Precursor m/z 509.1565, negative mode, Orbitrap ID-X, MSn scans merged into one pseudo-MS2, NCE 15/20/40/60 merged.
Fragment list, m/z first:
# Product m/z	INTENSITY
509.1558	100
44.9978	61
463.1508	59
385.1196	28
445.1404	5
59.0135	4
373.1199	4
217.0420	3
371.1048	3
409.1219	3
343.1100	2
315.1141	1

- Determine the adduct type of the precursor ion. [M+HCOO]-
- exact_mass_neutral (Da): 464.1602
- Formula, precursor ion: C25H30ClO9-
- Based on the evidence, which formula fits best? C24H29ClO7
- Which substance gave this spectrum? Bexagliflozin
- Elucidated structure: OCC1OC(c2ccc(Cl)c(Cc3ccc(OCCOC4CC4)cc3)c2)C(O)C(O)C1O
